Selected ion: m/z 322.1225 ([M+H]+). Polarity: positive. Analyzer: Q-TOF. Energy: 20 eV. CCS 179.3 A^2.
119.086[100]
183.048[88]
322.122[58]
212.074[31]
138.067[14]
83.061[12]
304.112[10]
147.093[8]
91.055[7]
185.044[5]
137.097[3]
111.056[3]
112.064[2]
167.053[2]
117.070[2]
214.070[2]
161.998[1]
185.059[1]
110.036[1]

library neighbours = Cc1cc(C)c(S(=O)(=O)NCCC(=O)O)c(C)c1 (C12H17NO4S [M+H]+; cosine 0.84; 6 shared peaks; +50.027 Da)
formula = C15H19N3O3S
diagnostic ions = 91.055 = benzyl/tropylium
groups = sulfonamide, benzene ring
smiles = CC(C)c1cccc(S(=O)(=O)NCc2nc(C3CC3)no2)c1
